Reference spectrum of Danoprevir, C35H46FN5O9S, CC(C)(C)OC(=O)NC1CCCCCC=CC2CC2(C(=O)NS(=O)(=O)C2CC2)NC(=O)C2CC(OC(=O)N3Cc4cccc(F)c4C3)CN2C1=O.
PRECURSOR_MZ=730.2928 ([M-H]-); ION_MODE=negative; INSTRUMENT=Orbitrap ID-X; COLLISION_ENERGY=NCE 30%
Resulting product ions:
strong (>30%): 120.012
medium (5-30%): 180.046
weak (<5%): 310.155 79.981 [H2NO2S-]
